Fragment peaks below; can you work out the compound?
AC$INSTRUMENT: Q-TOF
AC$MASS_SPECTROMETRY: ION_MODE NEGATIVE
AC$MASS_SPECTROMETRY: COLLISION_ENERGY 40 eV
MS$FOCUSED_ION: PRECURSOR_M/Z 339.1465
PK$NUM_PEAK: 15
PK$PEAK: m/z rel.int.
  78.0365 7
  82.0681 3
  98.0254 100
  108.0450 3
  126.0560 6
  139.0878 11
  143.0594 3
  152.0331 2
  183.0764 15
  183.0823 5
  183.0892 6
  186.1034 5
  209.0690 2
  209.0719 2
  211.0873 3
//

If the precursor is [M-H]-, then M = 339.1465 + 1.0073 = 340.1538 Da.
Note: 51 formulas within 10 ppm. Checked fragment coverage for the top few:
C18H20N4O3 +0.7 ppm, 100%
C12H21N8O2P +3.7 ppm, 100%
C11H17FN10O2 +5.2 ppm, 100%
Rather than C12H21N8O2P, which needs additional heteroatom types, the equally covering C18H20N4O3 is selected (+0.7 ppm, RDBE 11).
The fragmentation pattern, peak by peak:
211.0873 C13H11N2O-, loss of C5H8N2O2
186.1034 C11H12N3-, loss of C7H7NO3
183.0764 C8H11N2O3-, loss of C10H8N2
139.0878 C7H11N2O-, loss of C11H8N2O2
126.0560 C6H8NO2-, loss of C12H11N3O
98.0254 C4H4NO2-, loss of C14H15N3O
78.0365 C5H4N-, loss of C13H15N3O3
Proposed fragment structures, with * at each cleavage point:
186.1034 *N(C)Cc1cc(-c2ccccc2)[nH]n1
183.0764 *N(C)C(=O)C(C)N1C(=O)CCC1=O
126.0560 *C(C)N1C(=O)CCC1=O
98.0254 *N1C(=O)CCC1=O
In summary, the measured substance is CC(C(=O)N(C)Cc1cc(-c2ccccc2)[nH]n1)N1C(=O)CCC1=O, of composition C18H20N4O3.
